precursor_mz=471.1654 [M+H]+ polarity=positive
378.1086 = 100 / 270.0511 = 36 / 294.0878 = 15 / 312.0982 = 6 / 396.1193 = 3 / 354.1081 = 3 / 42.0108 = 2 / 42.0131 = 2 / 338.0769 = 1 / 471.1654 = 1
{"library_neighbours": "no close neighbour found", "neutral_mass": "470.1590", "formula": "C26H22N4O5", "fragments": "378.1086 C20H16N3O5+, 270.0511 C13H8N3O4+", "groups": "amide, methoxy, benzene ring, pyrazole", "smiles": "COc1ccc(C2CC(c3c(O)cc(C)oc3=O)=Nc3c(C(=O)Nc4ccccc4)cnn32)cc1", "instrument": "Orbitrap ID-X", "collision_energy": "20% (normalized)"}
